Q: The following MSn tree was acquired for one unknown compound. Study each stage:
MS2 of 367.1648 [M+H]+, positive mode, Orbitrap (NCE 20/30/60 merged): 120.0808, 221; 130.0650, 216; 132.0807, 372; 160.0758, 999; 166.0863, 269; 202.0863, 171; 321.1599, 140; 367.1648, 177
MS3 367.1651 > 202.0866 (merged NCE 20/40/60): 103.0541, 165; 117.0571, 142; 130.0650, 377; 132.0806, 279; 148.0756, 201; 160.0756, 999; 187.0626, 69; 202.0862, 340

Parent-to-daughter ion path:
C21H23N2O4+ -(C9H11NO2)-> C12H12NO2+
FORMULA: C21H22N2O4
SMILES: COc1cccc2ccn(CCC(=O)NC(Cc3ccccc3)C(=O)O)c12
NAME: EiM08-13459
